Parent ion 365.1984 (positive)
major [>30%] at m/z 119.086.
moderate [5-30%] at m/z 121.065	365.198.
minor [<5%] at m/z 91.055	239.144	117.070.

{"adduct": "[M+H]+", "neutral_mass": "364.1899", "formula": "C21H24N4O2", "fragments": "121.065 C8H9O+; 119.086 C9H11+; 91.055 C7H7+", "groups": "amide; methoxy; benzene ring", "smiles": "CCc1ccc(Cn2nnc(C(=O)NCc3cccc(OC)c3)c2C)cc1", "instrument": "Bruker timsTOF Pro 2", "collision_energy": "20 eV"}
